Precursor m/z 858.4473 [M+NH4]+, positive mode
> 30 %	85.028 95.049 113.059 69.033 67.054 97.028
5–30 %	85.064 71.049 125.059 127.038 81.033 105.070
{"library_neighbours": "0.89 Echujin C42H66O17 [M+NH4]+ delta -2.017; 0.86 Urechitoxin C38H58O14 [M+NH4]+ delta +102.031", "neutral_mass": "840.4144", "formula": "C42H64O17", "rdbe": "11", "class": "Organooxygen compounds / Carbohydrates and carbohydrate conjugates", "np_class": "Terpenoids / Steroids", "smiles": "COC1CC(OC2CCC3(C)C(CCC45CCC(C6=CC(=O)OC6)C(C)(CCC43)C5=O)C2)OC(C)C1OC1OC(COC2OC(CO)C(O)C(O)C2O)C(O)C(O)C1O", "main_genus": "Nerium", "instrument": "Orbitrap ID-X", "collision_energy": "60% (normalized)"}
